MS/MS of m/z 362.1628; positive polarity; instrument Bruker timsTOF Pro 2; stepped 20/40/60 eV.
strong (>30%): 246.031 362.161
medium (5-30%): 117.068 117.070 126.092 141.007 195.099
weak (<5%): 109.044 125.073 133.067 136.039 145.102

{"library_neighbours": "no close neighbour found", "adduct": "[M+Na]+", "formula": "C15H25N5O2S", "smiles": "C(C)N(CC)CCNC(=O)Cc1csc(N2CCCNC2=O)n1"}
